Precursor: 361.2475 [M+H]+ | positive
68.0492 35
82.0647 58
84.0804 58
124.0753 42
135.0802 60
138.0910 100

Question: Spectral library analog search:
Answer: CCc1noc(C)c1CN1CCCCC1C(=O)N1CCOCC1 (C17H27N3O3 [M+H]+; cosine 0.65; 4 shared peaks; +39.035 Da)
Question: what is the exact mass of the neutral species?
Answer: 360.2413
Question: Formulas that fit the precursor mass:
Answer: C16H32F4N2O2 (+0.6 ppm), C21H32N2O3 (-3.0 ppm), C19H31F3N2O (+3.8 ppm); 11 CHNOPSFCl formulas within 5 ppm
Question: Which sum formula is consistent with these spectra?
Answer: C21H32N2O3
Question: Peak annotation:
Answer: 138.0910 C8H12NO+; 135.0802 C9H11O+; 124.0753 C7H10NO+; 84.0804 C5H10N+; 82.0647 C5H8N+; 68.0492 C4H6N+
Question: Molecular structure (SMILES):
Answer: Cc1cc(C)cc(OCC(=O)N2CCCCC2CCN2CCOCC2)c1
Question: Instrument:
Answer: Orbitrap ID-X
Question: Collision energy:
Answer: 60% (normalized)
